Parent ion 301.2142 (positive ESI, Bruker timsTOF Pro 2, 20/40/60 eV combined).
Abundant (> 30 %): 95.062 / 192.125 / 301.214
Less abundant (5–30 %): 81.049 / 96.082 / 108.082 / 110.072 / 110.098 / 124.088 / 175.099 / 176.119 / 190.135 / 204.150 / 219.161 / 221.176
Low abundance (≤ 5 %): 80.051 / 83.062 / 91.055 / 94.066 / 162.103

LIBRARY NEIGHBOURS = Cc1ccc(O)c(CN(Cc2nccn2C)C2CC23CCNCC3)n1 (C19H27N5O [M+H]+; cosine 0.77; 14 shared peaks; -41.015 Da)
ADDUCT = [M+H]+
NEUTRAL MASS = 300.2062
FORMULA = C16H24N6
RDBE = 8
SMILES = Cn1ccnc1CN(Cc1cc[nH]n1)C1CC12CCNCC2
